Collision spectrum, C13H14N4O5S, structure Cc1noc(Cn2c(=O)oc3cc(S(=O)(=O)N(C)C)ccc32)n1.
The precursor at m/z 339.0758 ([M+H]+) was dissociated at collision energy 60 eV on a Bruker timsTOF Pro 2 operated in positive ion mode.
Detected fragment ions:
146.024	0.02
133.040	0.39
119.037	0.39
117.045	0.12
106.029	0.43
105.045	0.76
102.034	0.03
97.040	0.10
92.049	0.03
91.041	0.09
90.034	0.45
83.024	0.29
80.013	0.04
78.034	1.00
75.023	0.09
69.044	0.03
67.042	0.03
65.039	0.03
63.023	0.04
Collision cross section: 178.7
